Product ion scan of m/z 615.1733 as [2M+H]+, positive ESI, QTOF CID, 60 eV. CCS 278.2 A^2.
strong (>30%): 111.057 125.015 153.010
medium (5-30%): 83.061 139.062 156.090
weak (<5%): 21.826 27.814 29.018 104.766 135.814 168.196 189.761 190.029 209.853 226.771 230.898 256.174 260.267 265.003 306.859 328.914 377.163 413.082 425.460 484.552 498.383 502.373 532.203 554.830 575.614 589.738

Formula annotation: C13H14ClN5O2. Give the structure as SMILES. NCCn1cc(C(=O)NC2COc3c(Cl)cccc32)nn1. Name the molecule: 1-(2-aminoethyl)-N-(7-chloro-2,3-dihydro-1-benzofuran-3-yl)-1H-1,2,3-triazole-4-carboxamide.
